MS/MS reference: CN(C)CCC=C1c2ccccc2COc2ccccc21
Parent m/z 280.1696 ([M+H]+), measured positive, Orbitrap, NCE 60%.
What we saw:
+++, 30-100%: 79.054 [C6H7+] / 91.054 [C7H7+] / 107.049 [C7H7O+] / 115.054 [C9H7+] | ++, 5-30%: 58.065 [C3H8N+] / 84.080 [C5H10N+] / 117.070 [C9H9+] / 202.077 [C16H10+]
